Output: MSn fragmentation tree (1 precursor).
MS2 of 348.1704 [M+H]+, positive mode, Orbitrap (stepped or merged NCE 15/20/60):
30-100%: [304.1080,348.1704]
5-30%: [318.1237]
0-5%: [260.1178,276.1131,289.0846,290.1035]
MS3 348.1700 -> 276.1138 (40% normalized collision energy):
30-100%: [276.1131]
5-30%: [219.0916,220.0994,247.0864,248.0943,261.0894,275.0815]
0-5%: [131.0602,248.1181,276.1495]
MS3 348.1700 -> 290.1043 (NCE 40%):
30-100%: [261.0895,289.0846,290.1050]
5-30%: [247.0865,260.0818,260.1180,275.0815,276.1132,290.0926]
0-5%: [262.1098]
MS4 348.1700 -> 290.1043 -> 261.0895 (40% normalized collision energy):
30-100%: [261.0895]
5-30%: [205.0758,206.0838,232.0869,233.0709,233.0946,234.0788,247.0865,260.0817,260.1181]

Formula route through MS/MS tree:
C21H22N3O2+ -(C4H8O)-> C17H14N3O+
Q: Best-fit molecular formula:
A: C21H21N3O2
Q: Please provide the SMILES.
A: CCN(CC)c1ccc2cc(-c3nc4ccccc4n3C)c(=O)oc2c1
Q: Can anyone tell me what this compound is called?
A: Coumarin 30
